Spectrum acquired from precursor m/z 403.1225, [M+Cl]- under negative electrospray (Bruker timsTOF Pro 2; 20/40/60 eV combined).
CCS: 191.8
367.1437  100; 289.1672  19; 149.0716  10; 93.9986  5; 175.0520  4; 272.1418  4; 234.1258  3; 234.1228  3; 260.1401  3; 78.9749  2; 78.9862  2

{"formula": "C16H24N4O4S", "smiles": "CNC(=O)c1cccc(NC(=O)CN2CCCN(S(C)(=O)=O)CC2)c1"}
